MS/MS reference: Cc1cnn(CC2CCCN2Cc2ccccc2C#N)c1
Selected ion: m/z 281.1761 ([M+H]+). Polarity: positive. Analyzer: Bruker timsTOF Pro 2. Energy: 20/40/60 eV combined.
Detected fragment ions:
M/Z	Relative	ion
82.065	3	C5H8N+
83.073	3	C5H9N+
89.039	18	C7H5+
116.050	97	C8H6N+
145.076	4	C9H9N2+
171.093	3	C11H11N2+
199.124	100	C13H15N2+
281.177	13	C17H21N4+
